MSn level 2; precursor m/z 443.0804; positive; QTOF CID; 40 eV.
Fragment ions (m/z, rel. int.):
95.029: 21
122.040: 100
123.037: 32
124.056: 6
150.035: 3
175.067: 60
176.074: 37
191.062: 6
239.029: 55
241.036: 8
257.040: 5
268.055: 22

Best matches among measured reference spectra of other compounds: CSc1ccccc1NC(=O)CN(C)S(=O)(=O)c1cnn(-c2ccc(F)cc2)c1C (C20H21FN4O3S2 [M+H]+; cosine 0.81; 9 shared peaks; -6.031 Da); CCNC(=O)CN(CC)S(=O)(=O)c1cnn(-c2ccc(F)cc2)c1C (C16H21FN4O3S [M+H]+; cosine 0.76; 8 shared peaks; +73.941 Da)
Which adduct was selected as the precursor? [M+H]+
Formulas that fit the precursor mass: C18H14F4N4O3S (+1.9 ppm), C10H25Cl2N6O5PS (+2.1 ppm), C21H24Cl2O4S (-9.3 ppm); 355 CHNOPSFCl formulas within 10 ppm
Molecular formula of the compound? C18H14F4N4O3S
Exercise: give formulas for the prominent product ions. 268.055 C11H11FN3O2S+, 239.029 C10H8FN2O2S+, 175.067 C10H8FN2+, 95.029 C6H4F+
What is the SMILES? Cc1c(S(=O)(=O)NCC(=O)Nc2ccc(F)c(F)c2F)cnn1-c1ccc(F)cc1
